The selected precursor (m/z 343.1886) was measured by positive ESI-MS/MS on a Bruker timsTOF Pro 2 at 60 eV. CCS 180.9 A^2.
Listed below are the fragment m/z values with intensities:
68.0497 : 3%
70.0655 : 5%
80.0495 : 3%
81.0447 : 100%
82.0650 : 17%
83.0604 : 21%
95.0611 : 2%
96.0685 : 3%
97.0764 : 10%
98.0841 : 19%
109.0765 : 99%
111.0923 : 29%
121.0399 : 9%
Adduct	[M+H]+
Formula	C17H22N6O2
Groups	tertiary amine, piperazine, furan, imidazole
Name	1-[(1-ethyl-1H-imidazol-2-yl)methyl]-4-{[3-(furan-2-yl)-1,2,4-oxadiazol-5-yl]methyl}piperazine
Smiles	CCn1ccnc1CN1CCN(Cc2nc(-c3ccco3)no2)CC1
